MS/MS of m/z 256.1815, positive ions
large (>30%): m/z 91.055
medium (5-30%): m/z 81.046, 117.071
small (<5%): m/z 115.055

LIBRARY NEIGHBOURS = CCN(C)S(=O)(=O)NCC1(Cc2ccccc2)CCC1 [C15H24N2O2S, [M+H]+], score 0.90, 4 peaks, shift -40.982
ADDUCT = [M+H]+
NEUTRAL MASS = 255.1735
FORMULA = C16H21N3
FRAGMENTS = 117.071 C9H9+, 115.055 C9H7+, 91.055 C7H7+, 81.046 C4H5N2+
GROUPS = secondary amine, benzene ring, imidazole
SMILES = c1ccc(C(CC2CCC2)NCc2ncc[nH]2)cc1
INSTRUMENT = Bruker timsTOF Pro 2
COLLISION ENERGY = 40 eV
CCS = 164.1
